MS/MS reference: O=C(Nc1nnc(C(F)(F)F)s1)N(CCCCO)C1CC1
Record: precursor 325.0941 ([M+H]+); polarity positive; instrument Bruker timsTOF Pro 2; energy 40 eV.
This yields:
- DOMINANT, >30%: 130.123 [C7H16NO+] / 195.979 [C4HF3N3OS+]
- INTERMEDIATE, 5-30%: 73.065 [C4H9O+] / 85.969 / 112.113 [C7H14N+] / 175.973 / 197.975
- MINOR, <5%: 70.066 [C4H8N+] / 119.972 [C3F2NS+] / 136.996 / 163.056
Ion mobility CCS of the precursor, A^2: 165.7
